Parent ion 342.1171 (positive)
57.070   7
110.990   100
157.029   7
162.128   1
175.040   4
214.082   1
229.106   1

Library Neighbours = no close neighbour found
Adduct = [M+H]+
Formula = C19H19NO3S
Precursor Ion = C19H20NO3S+
Fragments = 157.029 C10H5O2+, 110.990 C5H3OS+, 57.070 C4H9+
Groups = lactam; ketone; benzene ring; thiophene
Smiles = CC(C)(C)c1ccc(C2NC(=O)C(O)=C2C(=O)c2cccs2)cc1
Instrument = Orbitrap ID-X
Collision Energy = NCE 60%
